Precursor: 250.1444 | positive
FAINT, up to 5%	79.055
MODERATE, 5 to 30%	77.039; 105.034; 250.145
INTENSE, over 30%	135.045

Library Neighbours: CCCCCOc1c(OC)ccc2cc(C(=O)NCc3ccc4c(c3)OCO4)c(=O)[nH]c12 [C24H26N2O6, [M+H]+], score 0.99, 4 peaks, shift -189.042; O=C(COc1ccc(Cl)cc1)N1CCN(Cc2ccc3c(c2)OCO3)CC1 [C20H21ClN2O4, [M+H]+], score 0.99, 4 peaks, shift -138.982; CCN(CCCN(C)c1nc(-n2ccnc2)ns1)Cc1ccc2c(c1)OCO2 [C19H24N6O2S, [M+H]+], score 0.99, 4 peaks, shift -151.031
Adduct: [M+H]+
Neutral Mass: 249.1365
Formula: C14H19NO3
Fragments: 135.045 C8H7O2+, 105.034 C7H5O+, 79.055 C6H7+, 77.039 C6H5+
Diagnostic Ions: 77.039 = phenyl
Smiles: c1cc(CNC2CCC(O)CC2)c2c(c1)OCO2
Instrument: Bruker timsTOF Pro 2
Collision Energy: stepped 20/40/60 eV
Ccs: 159.2
